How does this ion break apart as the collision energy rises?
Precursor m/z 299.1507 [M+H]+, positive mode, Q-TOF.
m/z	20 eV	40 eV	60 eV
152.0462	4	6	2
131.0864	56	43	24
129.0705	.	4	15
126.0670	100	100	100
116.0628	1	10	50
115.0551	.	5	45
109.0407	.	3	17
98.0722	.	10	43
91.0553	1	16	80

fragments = 131.0864 C10H11+; 129.0705 C10H9+; 126.0670 C5H8N3O+; 116.0628 C9H8+; 115.0551 C9H7+; 109.0407 C5H5N2O+; 98.0722 C4H8N3+; 91.0553 C7H7+
formula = C16H18N4O2
smiles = n1(C)ccnc(NC(=O)NCc2ccc(C3CC3)cc2)c1=O
